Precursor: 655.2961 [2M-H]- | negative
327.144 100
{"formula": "C15H19F3N4O", "fragments": "327.144 C15H18F3N4O-", "instrument": "Bruker timsTOF Pro 2", "collision_energy": "40 eV", "ccs": "239.7"}
